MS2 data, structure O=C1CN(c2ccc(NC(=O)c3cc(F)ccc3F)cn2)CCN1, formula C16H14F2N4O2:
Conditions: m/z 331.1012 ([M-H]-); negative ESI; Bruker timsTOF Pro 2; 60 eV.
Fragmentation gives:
mz[93.014] = 100 C6H2F-, mz[113.022] = 25 C6H3F2-, mz[73.008] = 17 C6H-, mz[148.051] = 10 C7H6N3O-, mz[148.056] = 7, mz[240.057] = 6
Collision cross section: 264.6
